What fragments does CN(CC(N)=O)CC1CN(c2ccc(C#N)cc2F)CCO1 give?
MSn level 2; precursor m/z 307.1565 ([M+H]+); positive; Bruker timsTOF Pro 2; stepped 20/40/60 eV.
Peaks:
Big peaks (above 30% of base peak): [307.157 [C15H20FN4O2+]]
Mid-size peaks (5-30%): [149.051 [C8H6FN2+], 262.136 [C14H17FN3O+], 193.078 [C10H10FN2O+], 147.036 [C8H4FN2+], 219.093 [C12H12FN2O+], 101.072 [C4H9N2O+], 177.083 [C10H10FN2+]]
